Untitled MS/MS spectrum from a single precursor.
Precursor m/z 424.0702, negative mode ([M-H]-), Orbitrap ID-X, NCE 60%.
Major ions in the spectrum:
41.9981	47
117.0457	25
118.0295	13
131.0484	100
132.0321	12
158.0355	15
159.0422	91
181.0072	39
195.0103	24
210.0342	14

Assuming [M-H]-, subtracting the adduct gives 424.0702 + 1.0073 = 425.0775 Da for the neutral.
127 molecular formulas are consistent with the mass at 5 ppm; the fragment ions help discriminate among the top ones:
C11H14ClF2N9O5 +0.1 ppm, 100%
C12H20N5O8PS +1.1 ppm, 100%
C17H14F3N5O3S +1.3 ppm, 100%
Both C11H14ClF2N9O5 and C17H14F3N5O3S rationalize the MS/MS pattern to the same extent, and the correct formula is C17H14F3N5O3S (+1.3 ppm, RDBE 12).
Going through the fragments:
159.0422 C8H6F3-, loss of C9H7N5O3S
41.9981 CNO-, loss of C16H13F3N4O2S; cyanate
Interpreted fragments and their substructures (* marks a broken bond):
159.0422 *Cc1ccc(C(F)(F)F)cc1
Result: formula C17H14F3N5O3S, SMILES Cn1nnnc1-c1cccc(S(=O)(=O)NC(=O)Cc2ccc(C(F)(F)F)cc2)c1
